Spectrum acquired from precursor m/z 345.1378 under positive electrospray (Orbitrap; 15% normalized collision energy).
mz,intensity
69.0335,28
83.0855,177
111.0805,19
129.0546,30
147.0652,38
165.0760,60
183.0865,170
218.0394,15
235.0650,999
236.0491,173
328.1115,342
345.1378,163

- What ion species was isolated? [M+H]+
- Neutral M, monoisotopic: 344.1307
- Precursor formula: C17H21N4O2S+
- Label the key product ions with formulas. 328.1115 C17H18N3O2S+; 235.0650 C10H11N4OS+; 83.0855 C6H11+
- What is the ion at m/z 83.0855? C6H11+
- Which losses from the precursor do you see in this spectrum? H3N (ammonia) to 328.1115
- Proposed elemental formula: C17H20N4O2S
- How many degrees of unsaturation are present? 10
- Which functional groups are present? amide, aniline nitrogen, benzene ring, thiazole
- Annotated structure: NC(=O)c1nc(Nc2ccccc2)sc1NC(=O)C1CCCCC1
